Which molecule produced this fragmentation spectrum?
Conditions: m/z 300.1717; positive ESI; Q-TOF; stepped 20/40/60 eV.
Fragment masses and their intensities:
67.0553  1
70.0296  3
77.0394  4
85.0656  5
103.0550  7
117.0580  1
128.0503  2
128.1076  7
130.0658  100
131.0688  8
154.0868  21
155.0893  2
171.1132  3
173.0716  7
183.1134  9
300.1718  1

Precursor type [M+H]+; M(neutral) = 300.1717 - 1.0073 = 299.1644 Da.
With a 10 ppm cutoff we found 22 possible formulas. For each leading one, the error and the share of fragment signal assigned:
C10H21N9S +1.2 ppm, 82%
C8H23FN7O2P +3.1 ppm, 82%
C17H21N3O2 +3.5 ppm, 99%
C10H18FN9O +8.7 ppm, 94%
C22H21N -9.9 ppm, 64%
Looks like C17H21N3O2 is the answer: fragments fit, +3.5 ppm, RDBE 9.
Fragment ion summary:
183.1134 C9H15N2O2+, loss of C8H7N
173.0716 C10H9N2O+, loss of C7H13NO
154.0868 C8H12NO2+, loss of C9H10N2
130.0658 C9H8N+, loss of C8H14N2O2
128.1076 C7H14NO+, loss of C10H8N2O
Possible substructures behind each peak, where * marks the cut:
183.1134 *CNC(=O)N1CCOC2(CCC2)C1
173.0716 *C(=O)NCc1cc2ccccc2[nH]1
154.0868 *C(=O)N1CCOC2(CCC2)C1
130.0658 *Cc1cc2ccccc2[nH]1
The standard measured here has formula C17H21N3O2 and structure C(NC(=O)N1CCOC2(CCC2)C1)c1cc2ccccc2[nH]1.
